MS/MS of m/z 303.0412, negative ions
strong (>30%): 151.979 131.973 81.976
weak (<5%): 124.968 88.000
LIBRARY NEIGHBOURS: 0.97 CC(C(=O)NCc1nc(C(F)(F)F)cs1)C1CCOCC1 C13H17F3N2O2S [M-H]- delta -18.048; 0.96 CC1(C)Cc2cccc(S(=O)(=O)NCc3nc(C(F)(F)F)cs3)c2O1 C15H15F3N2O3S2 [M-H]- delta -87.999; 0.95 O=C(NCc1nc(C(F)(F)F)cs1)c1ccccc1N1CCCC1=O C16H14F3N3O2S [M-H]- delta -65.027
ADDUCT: [M-H]-
FORMULA: C12H11F3N2O2S
PRECURSOR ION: C12H10F3N2O2S-
FRAGMENTS: 151.979 C4HF3NS-, 131.973 C4F2NS-, 81.976 C3NS-
SMILES: CCC(NC(=O)c1ccco1)c1nc(C(F)(F)F)cs1
INSTRUMENT: Bruker timsTOF Pro 2
COLLISION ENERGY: 40 eV
CCS: 163.7
